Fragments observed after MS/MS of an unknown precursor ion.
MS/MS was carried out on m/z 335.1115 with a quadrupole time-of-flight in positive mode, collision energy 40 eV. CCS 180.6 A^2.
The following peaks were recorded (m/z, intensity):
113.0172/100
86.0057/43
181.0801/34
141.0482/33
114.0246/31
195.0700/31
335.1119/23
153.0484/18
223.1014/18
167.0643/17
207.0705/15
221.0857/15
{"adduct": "[M+H]+", "formula": "C14H18N6S2", "smiles": "Cc1csc(N2CCN(c3nn4cc(C)nc4s3)CC2C)n1", "name": "2-methyl-1-(4-methyl-1,3-thiazol-2-yl)-4-{6-methylimidazo[2,1-b][1,3,4]thiadiazol-2-yl}piperazine"}
